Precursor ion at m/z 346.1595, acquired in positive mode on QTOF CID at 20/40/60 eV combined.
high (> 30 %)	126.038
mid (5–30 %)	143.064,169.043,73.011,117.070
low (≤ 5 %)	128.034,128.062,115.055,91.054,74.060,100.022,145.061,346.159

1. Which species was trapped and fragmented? [M+H]+
2. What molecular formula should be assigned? C18H23N3O2S
3. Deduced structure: Cc1cnc(C(C)NC(=O)NC2CCOC(c3ccccc3)C2)s1
